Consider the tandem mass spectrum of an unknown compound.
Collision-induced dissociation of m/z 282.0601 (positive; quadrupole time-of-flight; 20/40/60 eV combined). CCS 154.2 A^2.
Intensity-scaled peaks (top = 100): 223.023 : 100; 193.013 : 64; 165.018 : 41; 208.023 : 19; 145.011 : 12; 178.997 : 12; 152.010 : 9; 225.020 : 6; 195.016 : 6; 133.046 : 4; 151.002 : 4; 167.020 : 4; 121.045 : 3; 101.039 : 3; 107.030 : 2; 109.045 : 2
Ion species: [M+H]+. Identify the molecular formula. C13H12FNO3S. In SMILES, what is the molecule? COC(=O)c1sc2cccc(F)c2c1CNC(C)=O.
